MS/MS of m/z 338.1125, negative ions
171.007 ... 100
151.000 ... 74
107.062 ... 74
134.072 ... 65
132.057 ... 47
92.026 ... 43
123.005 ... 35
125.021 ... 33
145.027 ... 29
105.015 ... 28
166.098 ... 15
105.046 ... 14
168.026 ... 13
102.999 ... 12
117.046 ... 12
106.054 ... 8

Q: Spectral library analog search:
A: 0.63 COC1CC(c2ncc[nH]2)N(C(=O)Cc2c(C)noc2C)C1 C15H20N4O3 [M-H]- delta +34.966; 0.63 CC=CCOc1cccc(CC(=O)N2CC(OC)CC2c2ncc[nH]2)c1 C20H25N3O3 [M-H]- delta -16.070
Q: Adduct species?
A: [M-H]-
Q: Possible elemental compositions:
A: C17H20F2NO2P (-0.6 ppm), C16H16F3N3O2 (+0.9 ppm), C13H20ClF6N (+2.7 ppm), C15H24Cl2FNO2 (+8.7 ppm), C12H21NO10 (+9.5 ppm); 65 CHNOPSFCl formulas within 10 ppm
Q: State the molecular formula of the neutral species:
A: C16H16F3N3O2
Q: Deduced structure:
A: C1C(OC)CC(c2ncc[nH]2)N1C(=O)Cc1cc(F)c(F)cc1F
Q: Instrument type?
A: Bruker timsTOF Pro 2
Q: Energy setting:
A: 60 eV
Q: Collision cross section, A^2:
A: 173.2
